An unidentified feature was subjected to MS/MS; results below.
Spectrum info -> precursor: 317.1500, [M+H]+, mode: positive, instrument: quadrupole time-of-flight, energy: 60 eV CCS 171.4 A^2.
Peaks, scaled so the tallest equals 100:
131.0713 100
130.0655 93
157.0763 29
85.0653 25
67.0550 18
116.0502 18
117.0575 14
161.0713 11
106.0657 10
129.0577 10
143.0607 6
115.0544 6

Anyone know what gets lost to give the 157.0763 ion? C7H12O4
Anyone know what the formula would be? C17H20N2O4
Which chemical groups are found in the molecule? amide; benzene ring
Top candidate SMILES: CC(OCC1CCCO1)C(=O)Nc1ccccc1-c1ncco1
